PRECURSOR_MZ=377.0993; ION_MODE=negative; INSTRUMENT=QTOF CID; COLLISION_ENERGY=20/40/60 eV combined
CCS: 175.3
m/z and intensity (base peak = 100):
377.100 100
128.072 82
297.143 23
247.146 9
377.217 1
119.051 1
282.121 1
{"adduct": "[M-H]-", "formula": "C15H20F2N2O5S", "smiles": "CC(NS(=O)(=O)N1CCC(C(=O)O)CC1)c1cccc(OC(F)F)c1"}
